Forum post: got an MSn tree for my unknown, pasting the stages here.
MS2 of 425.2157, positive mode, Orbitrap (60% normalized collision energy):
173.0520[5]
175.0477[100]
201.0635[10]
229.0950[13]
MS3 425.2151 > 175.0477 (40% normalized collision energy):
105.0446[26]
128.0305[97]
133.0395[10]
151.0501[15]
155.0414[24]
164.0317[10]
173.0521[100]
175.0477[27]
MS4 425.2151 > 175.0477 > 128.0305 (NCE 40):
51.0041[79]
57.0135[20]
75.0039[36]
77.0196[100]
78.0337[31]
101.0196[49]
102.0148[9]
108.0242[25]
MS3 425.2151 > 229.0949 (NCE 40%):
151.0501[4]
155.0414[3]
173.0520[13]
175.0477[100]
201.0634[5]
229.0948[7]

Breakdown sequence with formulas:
C21H28F3N4O2+ -(C14H22N2O2)-> C7H6F3N2+ -(CH2FN)-> C6H4F2N+
C21H28F3N4O2+ -(C10H16N2O2)-> C11H12F3N2+
- Which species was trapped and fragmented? [M+H]+
- From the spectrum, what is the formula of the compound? C21H27F3N4O2
- Enter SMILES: CC(=O)N1CCN(CC#CCOC2CCN(c3cccc(C(F)(F)F)n3)CC2)CC1
